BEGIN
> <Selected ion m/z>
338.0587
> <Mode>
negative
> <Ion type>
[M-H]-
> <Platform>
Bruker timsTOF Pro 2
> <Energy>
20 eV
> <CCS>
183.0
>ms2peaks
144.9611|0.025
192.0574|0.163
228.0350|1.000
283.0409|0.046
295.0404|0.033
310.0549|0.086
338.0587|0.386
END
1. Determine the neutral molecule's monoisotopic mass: 339.0654
2. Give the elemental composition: C14H15Cl2N5O
3. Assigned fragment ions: 228.0350 C11H12Cl2N-
4. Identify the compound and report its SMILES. O=C(Cn1cnnn1)N1CCC(c2ccc(Cl)cc2Cl)CC1
5. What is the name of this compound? 1-[4-(2,4-dichlorophenyl)piperidin-1-yl]-2-(1H-1,2,3,4-tetrazol-1-yl)ethan-1-one
